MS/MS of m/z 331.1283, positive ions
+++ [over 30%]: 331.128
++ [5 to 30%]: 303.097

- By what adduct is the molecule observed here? [M+H]+
- Which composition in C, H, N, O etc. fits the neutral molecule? C17H18N2O5
- Compound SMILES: CCOc1cn(C)c(C(=O)NCc2ccc3c(c2)OCO3)cc1=O
- Instrument: Orbitrap ID-X
- Collision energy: NCE 20
